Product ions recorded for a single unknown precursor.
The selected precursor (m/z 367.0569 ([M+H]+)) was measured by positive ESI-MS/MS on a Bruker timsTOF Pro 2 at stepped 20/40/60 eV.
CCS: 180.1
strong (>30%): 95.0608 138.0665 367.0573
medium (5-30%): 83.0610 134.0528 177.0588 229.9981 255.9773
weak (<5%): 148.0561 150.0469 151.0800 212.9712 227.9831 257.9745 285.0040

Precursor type [M+H]+; M(neutral) = 367.0569 - 1.0073 = 366.0496 Da.
Allowing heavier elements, C15H16BrFN4O fits at +1.3 ppm (RDBE 9).
Candidate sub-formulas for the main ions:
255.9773 C10H8BrFNO+, loss of C5H9N3
229.9981 C9H10BrFN+, loss of C6H7N3O
138.0665 C6H8N3O+, loss of C9H9BrFN
134.0528 C9H7F+, loss of C6H10BrN4O
95.0608 C5H7N2+, loss of C10H10BrFN2O
83.0610 C4H7N2+, loss of C11H10BrFN2O
Fragmentation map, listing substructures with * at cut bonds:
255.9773 *C(=O)N1CCc2c(Br)ccc(F)c2C1
229.9981 *N1CCc2c(Br)ccc(F)c2C1
138.0665 *C(=O)NCc1ccnn1C
95.0608 *Cc1ccnn1C
In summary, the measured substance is c1cc(Br)c2c(c1F)CN(C(=O)NCc1ccnn1C)CC2, of composition C15H16BrFN4O.
